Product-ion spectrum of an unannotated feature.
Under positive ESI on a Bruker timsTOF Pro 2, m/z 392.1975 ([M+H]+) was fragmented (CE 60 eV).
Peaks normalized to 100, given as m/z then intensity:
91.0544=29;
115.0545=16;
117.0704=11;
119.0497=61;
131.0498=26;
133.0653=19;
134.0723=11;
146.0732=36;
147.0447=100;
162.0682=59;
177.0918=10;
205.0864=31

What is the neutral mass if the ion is [M+H]+? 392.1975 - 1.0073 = 391.1902 Da.
With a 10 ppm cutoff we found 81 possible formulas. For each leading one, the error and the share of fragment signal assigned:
C16H25N9OS -0.1 ppm, 100%
C20H26FN3O4 -1.3 ppm, 100%
C23H25N3O3 +1.6 ppm, 100%
C21H30NO4P -2.6 ppm, 100%
C13H23F2N9O3 +2.6 ppm, 100%
Rather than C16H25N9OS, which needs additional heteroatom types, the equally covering C23H25N3O3 is selected (+1.6 ppm, RDBE 13).
Reading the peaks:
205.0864 C12H13O3+, loss of C11H13N3
147.0447 C9H7O2+, loss of C14H19N3O
146.0732 C8H8N3+, loss of C15H18O3
133.0653 C9H9O+, loss of C14H17N3O2
131.0498 C9H7O+, loss of C14H19N3O2
119.0497 C8H7O+, loss of C15H19N3O2
91.0544 C7H7+, loss of C16H19N3O3; benzyl/tropylium
Candidate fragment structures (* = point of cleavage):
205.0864 *C(=O)c1cc(C=CC)c(OC)c(OC)c1
Assigned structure CC=Cc1cc(C(=O)N2CCCC2c2nc3ccccc3[nH]2)cc(OC)c1OC; molecular formula C23H25N3O3.
